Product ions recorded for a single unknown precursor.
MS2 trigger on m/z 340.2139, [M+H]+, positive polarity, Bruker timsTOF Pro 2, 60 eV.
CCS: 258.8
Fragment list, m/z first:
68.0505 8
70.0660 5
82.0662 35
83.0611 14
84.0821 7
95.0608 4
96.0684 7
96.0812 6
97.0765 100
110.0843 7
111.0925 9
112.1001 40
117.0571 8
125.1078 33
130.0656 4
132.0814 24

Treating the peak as [M+H]+ leaves a neutral of 340.2139 - 1.0073 = 339.2066 Da.
Got 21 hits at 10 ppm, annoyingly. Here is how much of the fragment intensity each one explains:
C16H26FN5O2 -1.3 ppm, 72%
C19H25N5O +2.1 ppm, 72%
C17H30N3O2P -2.8 ppm, 72%
Fragment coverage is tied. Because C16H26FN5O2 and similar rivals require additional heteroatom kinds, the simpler C19H25N5O is chosen (+2.1 ppm; RDBE 10).
How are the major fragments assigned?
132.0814 C9H10N+, loss of C10H16N4O
125.1078 C7H13N2+, loss of C12H13N3O
112.1001 C6H12N2+, loss of C13H14N3O
97.0765 C5H9N2+, loss of C14H17N3O
82.0662 C5H8N+, loss of C14H18N4O
Which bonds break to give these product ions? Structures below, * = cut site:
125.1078 *CCN1CCN(C*)CC1
97.0765 *CCn1ccnc1
Top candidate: 1-(2,3-dihydro-1H-indol-1-yl)-2-{4-[2-(1H-imidazol-1-yl)ethyl]piperazin-1-yl}ethan-1-one, C19H25N5O, SMILES O=C(CN1CCN(CCn2ccnc2)CC1)N1CCc2ccccc21
